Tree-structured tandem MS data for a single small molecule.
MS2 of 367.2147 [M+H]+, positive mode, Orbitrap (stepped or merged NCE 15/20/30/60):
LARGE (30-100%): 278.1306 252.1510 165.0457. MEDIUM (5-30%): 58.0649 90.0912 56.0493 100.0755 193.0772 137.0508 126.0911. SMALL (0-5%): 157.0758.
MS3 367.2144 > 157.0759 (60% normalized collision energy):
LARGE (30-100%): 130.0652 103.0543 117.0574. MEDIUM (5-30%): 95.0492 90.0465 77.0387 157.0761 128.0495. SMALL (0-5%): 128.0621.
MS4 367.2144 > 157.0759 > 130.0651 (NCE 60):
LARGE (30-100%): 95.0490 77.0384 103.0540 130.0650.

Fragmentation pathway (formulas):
C18H28FN4O3+ -(C8H19FN2O3)-> C10H9N2+ -(CHN)-> C9H8N+
Question: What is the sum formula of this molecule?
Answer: C18H27FN4O3
Question: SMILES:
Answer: CC(=O)N1CCCN(c2ccc(F)cc2NC(=O)NC(C)(C)CO)CC1
